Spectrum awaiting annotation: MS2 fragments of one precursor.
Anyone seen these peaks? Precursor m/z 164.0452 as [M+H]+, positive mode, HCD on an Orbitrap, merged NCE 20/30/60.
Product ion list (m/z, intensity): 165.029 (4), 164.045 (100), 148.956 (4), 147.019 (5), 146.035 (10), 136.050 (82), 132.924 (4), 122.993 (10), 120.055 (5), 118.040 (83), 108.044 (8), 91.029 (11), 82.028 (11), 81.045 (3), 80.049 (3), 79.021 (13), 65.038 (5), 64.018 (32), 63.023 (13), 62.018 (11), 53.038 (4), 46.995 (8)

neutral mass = 163.0382
precursor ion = C7H6N3O2+
fragments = 146.035 C7H4N3O+, 136.050 C6H6N3O+, 118.040 C6H4N3+
neutral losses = H2O (water) to 146.035; CO (carbon monoxide) to 136.050; CH2O2 (formic acid (or H2O + CO)) to 118.040
formula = C7H5N3O2
rdbe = 7
groups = carboxylic acid, pyrazole
name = Pyrazolo[1,5-b]pyridazine-3-carboxylic acid
smiles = O=C(O)c1cnn2ncccc12
